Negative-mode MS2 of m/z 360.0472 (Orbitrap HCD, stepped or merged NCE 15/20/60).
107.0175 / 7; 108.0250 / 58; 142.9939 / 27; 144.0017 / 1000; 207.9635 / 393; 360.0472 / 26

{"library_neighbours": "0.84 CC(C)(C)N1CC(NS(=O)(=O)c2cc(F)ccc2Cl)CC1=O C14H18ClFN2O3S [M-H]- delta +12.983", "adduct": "[M-H]-", "candidate_formulas": "C10H18Cl2FN5O2S (+0.7 ppm), C15H17ClFNO4S (-1.7 ppm), C8H16F5N3O3S2 (-2.3 ppm), C13H11ClF3N5O2 (-2.4 ppm); 68 CHNOPSFCl formulas within 5 ppm", "formula": "C15H17ClFNO4S", "fragments": "207.9635 C6H4ClFNO2S-; 144.0017 C6H4ClFN-; 108.0250 C6H3FN-", "class": "Benzenoids > Benzene and substituted derivatives > Sulfanilides", "smiles": "CCOC(=O)C1=CCCCC1S(=O)(=O)Nc1ccc(F)cc1Cl"}
